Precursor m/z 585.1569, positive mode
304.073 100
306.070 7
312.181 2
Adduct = [2M+Na]+
Formula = C12H15N3O3S
Instrument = Bruker timsTOF Pro 2
Collision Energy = 20 eV
Ccs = 227.2
